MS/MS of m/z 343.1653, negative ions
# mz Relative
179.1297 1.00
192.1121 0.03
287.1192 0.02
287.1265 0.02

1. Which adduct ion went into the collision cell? [M+Cl]-
2. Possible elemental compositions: C14H24N6O2 (-0.6 ppm), C11H25FN6O3 (-4.3 ppm), C13H29ClN4O2 (-6.5 ppm), C14H29FN2O2S (+8.2 ppm); 17 CHNOPSFCl formulas within 10 ppm
3. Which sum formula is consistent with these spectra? C14H24N6O2
4. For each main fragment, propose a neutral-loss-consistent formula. 179.1297 C9H15N4-
5. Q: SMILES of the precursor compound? CCN1CCN(C(=O)NCCNC(C)=O)CC1c1ncc[nH]1
6. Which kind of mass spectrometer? Bruker timsTOF Pro 2
7. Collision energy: 40 eV
8. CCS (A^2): 180.3
